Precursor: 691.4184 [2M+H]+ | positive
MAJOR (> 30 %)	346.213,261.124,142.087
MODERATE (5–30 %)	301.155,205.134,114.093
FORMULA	C19H27N3O3
FRAGMENTS	346.213 C19H28N3O3+; 261.124 C14H17N2O3+; 142.087 C7H12NO2+
SMILES	CCNC(=O)CCCC(=O)Nc1ccc(C(=O)NC2CCCC2)cc1
INSTRUMENT	Bruker timsTOF Pro 2
COLLISION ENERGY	40 eV
CCS	273.4
